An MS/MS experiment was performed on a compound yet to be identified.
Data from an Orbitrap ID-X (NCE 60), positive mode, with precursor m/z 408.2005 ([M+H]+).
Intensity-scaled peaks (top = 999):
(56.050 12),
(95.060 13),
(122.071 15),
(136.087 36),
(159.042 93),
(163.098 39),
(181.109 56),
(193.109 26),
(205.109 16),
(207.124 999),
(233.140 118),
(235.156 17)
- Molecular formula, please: C20H24F3N5O
- Name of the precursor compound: 4-[2-(4-{[3-(trifluoromethyl)phenyl]methyl}piperazin-1-yl)pyrimidin-4-yl]morpholine
- Write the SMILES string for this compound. FC(F)(F)c1cccc(CN2CCN(c3nccc(N4CCOCC4)n3)CC2)c1
